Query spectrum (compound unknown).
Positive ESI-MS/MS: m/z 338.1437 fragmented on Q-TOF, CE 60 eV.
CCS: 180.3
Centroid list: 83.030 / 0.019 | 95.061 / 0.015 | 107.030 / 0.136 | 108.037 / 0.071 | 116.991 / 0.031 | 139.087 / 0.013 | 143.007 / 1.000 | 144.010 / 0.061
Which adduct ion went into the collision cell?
[M+H]+
If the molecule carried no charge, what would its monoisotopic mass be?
337.1357
Best-matching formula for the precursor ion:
C17H22ClFN3O+
Write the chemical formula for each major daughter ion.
143.007 C7H5ClF+, 108.037 C7H5F+, 107.030 C7H4F+
Fragment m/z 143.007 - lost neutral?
C10H17N3O
MolecularFormula:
C17H21ClFN3O
Determine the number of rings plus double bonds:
8
Structure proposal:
OCCn1nccc1C1CCN(Cc2cc(F)ccc2Cl)CC1
